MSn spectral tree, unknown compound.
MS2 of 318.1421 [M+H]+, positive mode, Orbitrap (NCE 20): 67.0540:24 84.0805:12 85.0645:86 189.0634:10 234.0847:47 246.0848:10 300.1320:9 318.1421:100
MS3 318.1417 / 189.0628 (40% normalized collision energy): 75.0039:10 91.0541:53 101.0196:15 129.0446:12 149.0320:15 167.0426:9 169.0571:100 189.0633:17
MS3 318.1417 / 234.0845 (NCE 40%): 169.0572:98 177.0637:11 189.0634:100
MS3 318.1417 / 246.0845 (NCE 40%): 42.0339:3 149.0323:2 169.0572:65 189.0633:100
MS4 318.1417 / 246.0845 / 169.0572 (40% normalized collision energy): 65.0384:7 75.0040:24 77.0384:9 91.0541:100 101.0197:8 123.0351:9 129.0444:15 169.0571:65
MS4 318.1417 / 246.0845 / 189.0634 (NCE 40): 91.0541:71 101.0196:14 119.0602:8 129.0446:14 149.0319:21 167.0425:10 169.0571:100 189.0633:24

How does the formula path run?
C14H19F3N3O2+, minus C6H11NO2 gives C8H8F3N2+
C14H19F3N3O2+, minus C5H8O gives C9H11F3N3O+
C14H19F3N3O2+, minus C4H8O gives C10H11F3N3O+, minus C2H4FNO gives C8H7F2N2+
C14H19F3N3O2+, minus C4H8O gives C10H11F3N3O+, minus C2H3NO gives C8H8F3N2+
Deduce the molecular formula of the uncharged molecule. C14H18F3N3O2
Assigned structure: O=C(Cn1nc(C(F)(F)F)cc1C1CC1)NCC1CCCO1
